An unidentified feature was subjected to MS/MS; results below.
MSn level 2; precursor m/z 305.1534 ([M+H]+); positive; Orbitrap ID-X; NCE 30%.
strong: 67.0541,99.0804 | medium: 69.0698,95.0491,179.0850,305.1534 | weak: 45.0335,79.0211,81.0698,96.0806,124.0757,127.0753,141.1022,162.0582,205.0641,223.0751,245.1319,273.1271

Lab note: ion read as [M+H]+, so M = 305.1534 - 1.0073 = 304.1461 Da.
15 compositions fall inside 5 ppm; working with C13H24N2O4S (+1.5 ppm; RDBE 3).
Observed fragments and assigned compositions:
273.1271 C12H21N2O3S+, loss of methanol (CH4O)
179.0850 C6H15N2O2S+, loss of C7H10O2
99.0804 C6H11O+, loss of C7H14N2O3S
95.0491 C6H7O+, loss of C7H18N2O3S
69.0698 C5H9+, loss of C8H16N2O4S
67.0541 C5H7+, loss of C8H18N2O4S
Fragments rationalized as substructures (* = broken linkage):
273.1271 *CC1(C(=O)N2CC(C)C(CS(N)(=O)=O)C2)CCC1
179.0850 *N1CC(C)C(CS(N)(=O)=O)C1
99.0804 *C1(COC)CCC1
95.0491 *CC1(C(*)=O)CCC1
Result: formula C13H24N2O4S, SMILES COCC1(C(=O)N2CC(C)C(CS(N)(=O)=O)C2)CCC1
